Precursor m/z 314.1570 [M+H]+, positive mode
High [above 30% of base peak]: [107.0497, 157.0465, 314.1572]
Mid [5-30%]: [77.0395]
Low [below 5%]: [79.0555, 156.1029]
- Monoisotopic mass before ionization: 313.1489
- Give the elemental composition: C16H21F2NO3
- Inferred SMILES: FC(F)Oc1ccc(CN2CCOC3(CCOCC3)C2)cc1
- Which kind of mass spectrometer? Bruker timsTOF Pro 2
- CE: stepped 20/40/60 eV
- CCS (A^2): 173.0
